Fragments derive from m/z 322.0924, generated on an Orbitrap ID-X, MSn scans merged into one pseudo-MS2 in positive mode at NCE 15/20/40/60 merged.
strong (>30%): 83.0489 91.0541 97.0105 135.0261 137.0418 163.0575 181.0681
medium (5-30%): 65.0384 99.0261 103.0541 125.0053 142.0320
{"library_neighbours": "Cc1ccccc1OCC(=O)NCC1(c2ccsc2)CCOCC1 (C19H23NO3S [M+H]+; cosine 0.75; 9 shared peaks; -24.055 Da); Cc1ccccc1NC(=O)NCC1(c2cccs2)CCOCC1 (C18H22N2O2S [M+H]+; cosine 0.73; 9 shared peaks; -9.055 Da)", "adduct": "[M+H]+", "neutral_mass": "321.0857", "formula": "C16H19NO2S2", "smiles": "Cc1csc(C(=O)NC(c2cccs2)C2CCOCC2)c1"}
